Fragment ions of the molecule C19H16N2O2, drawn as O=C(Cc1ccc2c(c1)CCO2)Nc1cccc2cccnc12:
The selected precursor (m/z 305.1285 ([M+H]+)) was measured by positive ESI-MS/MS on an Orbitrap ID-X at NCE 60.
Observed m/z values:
strong (>30%): 133.0653 [C9H9O+] 145.0767 [C9H9N2+]
medium (5-30%): 105.0702 [C8H9+]
